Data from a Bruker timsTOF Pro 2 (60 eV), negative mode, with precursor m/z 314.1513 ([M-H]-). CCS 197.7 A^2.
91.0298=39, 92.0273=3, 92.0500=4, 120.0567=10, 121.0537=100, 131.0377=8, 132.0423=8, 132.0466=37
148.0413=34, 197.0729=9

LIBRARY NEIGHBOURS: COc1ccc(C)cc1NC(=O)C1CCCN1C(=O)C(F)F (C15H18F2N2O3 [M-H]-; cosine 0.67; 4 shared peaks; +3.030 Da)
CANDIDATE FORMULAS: C17H21N3O3 (+0.9 ppm), C11H26ClN3O5 (+7.9 ppm), C13H17N9O (+9.4 ppm); 34 CHNOPSFCl formulas within 10 ppm
FORMULA: C17H21N3O3
GROUPS: amide, alcohol, benzene ring, pyrazole
SMILES: C1CCc2n[nH]c(C(=O)Nc3ccc(OCCO)c(C)c3)c2C1
